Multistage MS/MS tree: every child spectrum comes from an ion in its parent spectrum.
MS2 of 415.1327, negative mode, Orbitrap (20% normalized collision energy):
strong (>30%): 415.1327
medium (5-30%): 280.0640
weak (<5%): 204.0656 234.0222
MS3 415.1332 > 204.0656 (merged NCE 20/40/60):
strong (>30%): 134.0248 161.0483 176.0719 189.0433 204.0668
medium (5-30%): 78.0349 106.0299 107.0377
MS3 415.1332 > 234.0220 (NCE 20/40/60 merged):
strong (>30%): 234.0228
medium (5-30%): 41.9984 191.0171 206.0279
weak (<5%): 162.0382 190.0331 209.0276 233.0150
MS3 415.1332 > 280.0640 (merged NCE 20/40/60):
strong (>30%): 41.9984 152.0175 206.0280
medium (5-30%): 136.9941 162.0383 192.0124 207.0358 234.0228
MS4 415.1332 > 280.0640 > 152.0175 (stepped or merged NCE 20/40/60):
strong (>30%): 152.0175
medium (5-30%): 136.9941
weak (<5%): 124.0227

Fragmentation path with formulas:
C21H23N2O5S- -(C10H13NO2S)-> C11H10NO3-
C21H23N2O5S- -(C10H15NO2)-> C11H8NO3S-
C21H23N2O5S- -(C8H9NO)-> C13H14NO4S- -(C6H8O3)-> C7H6NOS-
Question: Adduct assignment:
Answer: [M-H]-
Question: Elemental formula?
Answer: C21H24N2O5S
Question: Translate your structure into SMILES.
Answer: CCOC(=O)c1cc(CC)sc1NC(=O)C1CC(=O)N(c2ccc(OC)cc2)C1
